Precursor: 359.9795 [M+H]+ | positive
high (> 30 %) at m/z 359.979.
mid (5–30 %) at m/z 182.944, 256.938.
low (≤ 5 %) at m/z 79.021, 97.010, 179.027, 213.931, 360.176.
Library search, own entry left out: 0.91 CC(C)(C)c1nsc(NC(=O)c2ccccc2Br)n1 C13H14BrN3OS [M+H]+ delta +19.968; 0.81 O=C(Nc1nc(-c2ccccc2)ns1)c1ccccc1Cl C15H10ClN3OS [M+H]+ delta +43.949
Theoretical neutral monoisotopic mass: 358.9728
Identify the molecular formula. C15H10BrN3OS
Report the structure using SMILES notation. O=C(Nc1nc(-c2ccccc2)ns1)c1cccc(Br)c1
Instrument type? Orbitrap ID-X
Energy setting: NCE 20
